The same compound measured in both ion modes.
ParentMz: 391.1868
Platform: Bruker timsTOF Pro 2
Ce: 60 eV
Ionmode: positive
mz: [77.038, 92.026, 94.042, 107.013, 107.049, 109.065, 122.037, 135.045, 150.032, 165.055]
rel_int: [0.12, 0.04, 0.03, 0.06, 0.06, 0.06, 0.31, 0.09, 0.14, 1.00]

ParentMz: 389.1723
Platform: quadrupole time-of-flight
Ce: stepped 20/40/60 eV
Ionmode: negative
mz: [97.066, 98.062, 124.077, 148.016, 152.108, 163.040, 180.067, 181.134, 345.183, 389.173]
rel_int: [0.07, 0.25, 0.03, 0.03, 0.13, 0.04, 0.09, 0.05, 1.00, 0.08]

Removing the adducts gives 390.1795 from 391.1868 as [M+H]+, 390.1796 from 389.1723 as [M-H]-.
Q: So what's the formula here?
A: C20H26N2O6
Q: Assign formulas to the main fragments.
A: from the [M-H]- precursor, 345.183 C19H25N2O4-, 180.067 C9H10NO3-, 152.108 C9H14NO-, 98.062 C5H8NO-, 97.066 C6H9O-
Q: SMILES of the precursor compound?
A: COc1ccc(C(=O)N2CCC(NC(=O)C3(C(=O)O)CCC3)CC2)c(OC)c1
Q: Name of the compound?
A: 1-{[1-(2,4-dimethoxybenzoyl)piperidin-4-yl]carbamoyl}cyclobutane-1-carboxylic acid
